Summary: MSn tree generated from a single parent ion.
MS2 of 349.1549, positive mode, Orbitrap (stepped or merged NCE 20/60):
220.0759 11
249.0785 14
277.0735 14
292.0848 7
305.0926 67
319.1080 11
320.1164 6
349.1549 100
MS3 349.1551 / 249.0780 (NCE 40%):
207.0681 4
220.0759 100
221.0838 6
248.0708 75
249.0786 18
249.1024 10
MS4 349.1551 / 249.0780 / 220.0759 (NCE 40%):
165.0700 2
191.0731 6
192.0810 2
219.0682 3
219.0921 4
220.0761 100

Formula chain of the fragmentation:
C21H21N2O3+, minus C5H10NO gives C16H11NO2+, minus CHO gives C15H10NO+
How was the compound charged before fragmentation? [M+H]+
Q: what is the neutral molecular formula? C21H20N2O3
Which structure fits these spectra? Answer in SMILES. CCN(CC)c1cc2oc(=O)c(-c3nc4ccccc4o3)cc2cc1C
Q: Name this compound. EMI56
